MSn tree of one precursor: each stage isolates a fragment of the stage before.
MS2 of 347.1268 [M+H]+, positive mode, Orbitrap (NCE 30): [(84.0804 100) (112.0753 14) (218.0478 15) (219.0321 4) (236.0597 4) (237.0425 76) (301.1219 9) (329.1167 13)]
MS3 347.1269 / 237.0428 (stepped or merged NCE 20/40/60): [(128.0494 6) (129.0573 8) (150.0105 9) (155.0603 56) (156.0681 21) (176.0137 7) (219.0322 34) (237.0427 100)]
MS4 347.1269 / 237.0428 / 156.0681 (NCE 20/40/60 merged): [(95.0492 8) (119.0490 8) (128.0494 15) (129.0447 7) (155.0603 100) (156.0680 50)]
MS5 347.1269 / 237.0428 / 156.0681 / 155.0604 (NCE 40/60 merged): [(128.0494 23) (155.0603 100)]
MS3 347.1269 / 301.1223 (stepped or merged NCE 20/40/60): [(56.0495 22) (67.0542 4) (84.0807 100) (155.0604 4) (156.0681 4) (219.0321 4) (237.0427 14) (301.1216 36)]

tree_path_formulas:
C17H20ClN4O2+, minus CH2O2 gives C16H18ClN4+
formula	C17H19ClN4O2
smiles	Cc1cc(C(=O)NC2CCCCNC2=O)nn1-c1ccccc1Cl
name	1-(2-chlorophenyl)-5-methyl-N-(2-oxoazepan-3-yl)-1H-pyrazole-3-carboxamide
